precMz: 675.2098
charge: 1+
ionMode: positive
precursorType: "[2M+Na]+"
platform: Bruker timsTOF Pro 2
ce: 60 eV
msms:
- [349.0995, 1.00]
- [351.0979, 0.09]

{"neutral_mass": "326.1100", "formula": "C15H19FN2O3S", "precursor_ion": "C30H38F2N4NaO6S2+"}
